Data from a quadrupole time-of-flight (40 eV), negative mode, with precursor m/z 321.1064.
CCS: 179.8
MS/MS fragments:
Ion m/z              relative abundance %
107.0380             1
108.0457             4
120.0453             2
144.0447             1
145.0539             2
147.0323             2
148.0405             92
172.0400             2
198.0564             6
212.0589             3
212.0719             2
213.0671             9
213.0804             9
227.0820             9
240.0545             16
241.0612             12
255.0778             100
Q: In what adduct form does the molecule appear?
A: [M-H]-
Q: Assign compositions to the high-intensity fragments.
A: 255.0778 C14H11N2O3-; 241.0612 C13H9N2O3-; 240.0545 C13H8N2O3-; 227.0820 C13H11N2O2-; 213.0671 C12H9N2O2-; 212.0589 C12H8N2O2-; 148.0405 C8H6NO2-; 108.0457 C6H6NO-
Q: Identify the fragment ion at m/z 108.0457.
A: C6H6NO-
Q: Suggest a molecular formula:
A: C16H16F2N2O3
Q: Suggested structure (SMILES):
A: Cc1ccc(NC(=O)c2ccc(=O)n(C)c2)cc1OCC(F)F
